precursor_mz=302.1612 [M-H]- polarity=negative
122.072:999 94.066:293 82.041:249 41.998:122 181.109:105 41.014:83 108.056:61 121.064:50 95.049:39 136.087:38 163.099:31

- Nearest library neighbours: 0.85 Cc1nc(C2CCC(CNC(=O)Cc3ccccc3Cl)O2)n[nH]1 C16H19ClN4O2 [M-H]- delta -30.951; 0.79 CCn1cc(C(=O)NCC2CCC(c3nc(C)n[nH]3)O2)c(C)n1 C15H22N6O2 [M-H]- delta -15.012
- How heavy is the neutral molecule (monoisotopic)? 303.1695
- Possible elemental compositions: C10H21F4N5O (+0.8 ppm), C12H25ClF3N3 (-1.4 ppm), C15H29NOS2 (-1.9 ppm), C15H21N5O2 (-3.5 ppm), C7H23ClFN9O (-4.4 ppm); 8 CHNOPSFCl formulas within 5 ppm
- What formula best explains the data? C15H21N5O2
- What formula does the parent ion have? C15H20N5O2-
- Candidate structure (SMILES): Cc1cc(C)c(C(=O)NCC2CCC(c3n[nH]c(C)n3)O2)[nH]1
- Instrument: Orbitrap ID-X
- Which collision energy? NCE 60%
